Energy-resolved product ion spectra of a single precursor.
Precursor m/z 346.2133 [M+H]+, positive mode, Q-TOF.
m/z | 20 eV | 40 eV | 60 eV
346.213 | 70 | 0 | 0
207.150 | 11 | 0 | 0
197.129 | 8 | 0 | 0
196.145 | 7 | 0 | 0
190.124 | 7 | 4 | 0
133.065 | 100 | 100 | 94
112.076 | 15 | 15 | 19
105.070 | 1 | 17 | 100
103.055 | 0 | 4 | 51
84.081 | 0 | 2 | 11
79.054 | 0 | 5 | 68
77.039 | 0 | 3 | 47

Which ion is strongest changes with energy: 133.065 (C9H9O+) at the low end, 105.070 (C8H9+) at the high end.
Q: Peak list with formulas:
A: 207.150 C12H19N2O+; 133.065 C9H9O+; 112.076 C6H10NO+; 105.070 C8H9+; 103.055 C8H7+; 84.081 C5H10N+; 79.054 C6H7+; 77.039 C6H5+
Q: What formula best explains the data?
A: C19H27N3O3
Q: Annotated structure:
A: CCc1ccc(C(=O)NC(C)CNC(=O)C2CCCC(=O)N2C)cc1
